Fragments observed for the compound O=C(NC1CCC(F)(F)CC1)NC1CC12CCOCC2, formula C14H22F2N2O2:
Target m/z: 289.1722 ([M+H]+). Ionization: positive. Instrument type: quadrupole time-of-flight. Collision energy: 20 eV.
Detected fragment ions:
mass/charge | Abundance | assignment
93.0706 | 27 | 
110.0976 | 55 | C7H12N+
111.0815 | 464 | C7H11O+
128.1082 | 1000 | C7H14NO+
136.0943 | 28 | C6H12F2N+
179.1003 | 32 | C7H13F2N2O+
191.0999 | 47 | C8H13F2N2O+
289.1729 | 318 | C14H23F2N2O2+
Collision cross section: 168.7
